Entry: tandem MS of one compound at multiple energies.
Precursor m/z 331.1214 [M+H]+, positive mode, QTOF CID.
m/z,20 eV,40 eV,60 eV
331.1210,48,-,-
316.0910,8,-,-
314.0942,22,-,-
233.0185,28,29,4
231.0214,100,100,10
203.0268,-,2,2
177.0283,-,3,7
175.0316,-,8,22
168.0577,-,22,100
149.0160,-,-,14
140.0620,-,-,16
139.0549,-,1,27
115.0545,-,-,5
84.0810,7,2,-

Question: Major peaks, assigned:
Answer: 314.0942 C18H17ClNO2+, 231.0214 C13H8ClO2+, 175.0316 C11H8Cl+, 140.0620 C11H8+, 139.0549 C11H7+
Question: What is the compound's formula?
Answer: C18H19ClN2O2
Question: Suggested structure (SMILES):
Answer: NC1CCCN(C(=O)c2ccc(Oc3cccc(Cl)c3)cc2)C1
